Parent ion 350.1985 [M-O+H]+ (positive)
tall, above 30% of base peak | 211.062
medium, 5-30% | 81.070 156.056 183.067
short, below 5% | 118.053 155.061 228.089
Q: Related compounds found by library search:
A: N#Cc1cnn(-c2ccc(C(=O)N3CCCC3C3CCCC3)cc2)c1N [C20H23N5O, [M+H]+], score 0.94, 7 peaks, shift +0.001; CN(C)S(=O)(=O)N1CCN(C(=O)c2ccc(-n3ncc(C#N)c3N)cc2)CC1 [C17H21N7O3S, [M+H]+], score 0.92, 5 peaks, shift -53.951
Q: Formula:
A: C19H28ClN3O2
Q: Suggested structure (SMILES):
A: CNC(=O)C1CCCN(C(=O)NC(CC(C)C)c2ccc(Cl)cc2)C1
Q: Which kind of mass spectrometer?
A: Bruker timsTOF Pro 2
Q: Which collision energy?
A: 40 eV
Q: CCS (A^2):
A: 196.6
